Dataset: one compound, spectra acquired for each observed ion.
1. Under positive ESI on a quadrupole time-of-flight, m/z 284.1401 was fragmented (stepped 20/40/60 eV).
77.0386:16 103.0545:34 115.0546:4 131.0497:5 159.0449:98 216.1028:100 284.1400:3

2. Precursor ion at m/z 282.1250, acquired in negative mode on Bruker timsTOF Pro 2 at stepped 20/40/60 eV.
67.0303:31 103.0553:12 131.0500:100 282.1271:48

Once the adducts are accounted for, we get 283.1328 from 284.1401 as [M+H]+; 283.1323 from 282.1250 as [M-H]-.
- What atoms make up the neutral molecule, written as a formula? C16H17N3O2
- MS2 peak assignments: from the [M+H]+ precursor, 216.1028 C13H14NO2+; 159.0449 C10H7O2+; 131.0497 C9H7O+; 103.0545 C8H7+; 77.0386 C6H5+
- Which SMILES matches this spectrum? Cc1c(C(=O)NC(C)Cn2ccnc2)oc2ccccc12
